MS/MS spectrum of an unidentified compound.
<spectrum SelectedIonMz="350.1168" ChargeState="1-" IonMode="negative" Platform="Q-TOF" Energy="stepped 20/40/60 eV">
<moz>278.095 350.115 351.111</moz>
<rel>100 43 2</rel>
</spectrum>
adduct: [M-H]-
formula: C18H22ClNO4
smiles: c1(C2CC2C(=O)N(CCC(=O)O)C2CCOCC2)cccc(Cl)c1
